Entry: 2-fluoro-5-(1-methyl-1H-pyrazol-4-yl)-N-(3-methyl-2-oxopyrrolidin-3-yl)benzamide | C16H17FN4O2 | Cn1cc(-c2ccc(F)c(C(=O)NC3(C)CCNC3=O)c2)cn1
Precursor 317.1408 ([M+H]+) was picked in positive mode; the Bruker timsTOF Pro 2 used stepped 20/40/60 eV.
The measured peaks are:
质荷比 | 相对强度 | 归属
--- | --- | ---
98.0610 | 18 | C5H8NO+
107.0301 | 6 | C7H4F+
134.0410 | 19 | C8H5FN+
148.0566 | 15 | C9H7FN+
155.0613 | 5 | 
160.0442 | 9 | C9H5FN2+
174.0598 | 4 | C10H7FN2+
175.0674 | 22 | C10H8FN2+
202.0784 | 9 | C11H9FN3+
203.0627 | 100 | C11H8FN2O+
317.1419 | 19 | C16H18FN4O2+
